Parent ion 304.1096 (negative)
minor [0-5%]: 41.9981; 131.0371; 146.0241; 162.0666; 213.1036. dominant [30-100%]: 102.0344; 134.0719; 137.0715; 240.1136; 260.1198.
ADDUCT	[M-H]-
NEUTRAL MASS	305.1176
CANDIDATE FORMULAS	C10H17ClFN7O (+0.5 ppm), C13H18F3N3S (-1.6 ppm), C15H16FN3O3 (-2.3 ppm); 21 CHNOPSFCl formulas within 5 ppm
FORMULA	C15H16FN3O3
DIAGNOSTIC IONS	41.9981 = cyanate
GROUPS	carboxylic acid, amide, benzene ring, pyrazole, aryl fluoride
SMILES	Cc1nn(C)c(C)c1C(=O)NC(C(=O)O)c1ccccc1F
NAME	2-(2-fluorophenyl)-2-[(1,3,5-trimethyl-1H-pyrazol-4-yl)formamido]acetic acid
INSTRUMENT	Orbitrap ID-X
COLLISION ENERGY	NCE 20%
